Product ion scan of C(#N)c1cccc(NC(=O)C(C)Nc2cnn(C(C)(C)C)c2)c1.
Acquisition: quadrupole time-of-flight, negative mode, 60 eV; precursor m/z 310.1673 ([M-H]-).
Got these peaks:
90.0354 5 C6H4N-
94.0421 5
108.0569 20 C5H6N3-
117.0461 100 C7H5N2-
156.0327 14
171.0566 10 C10H7N2O-
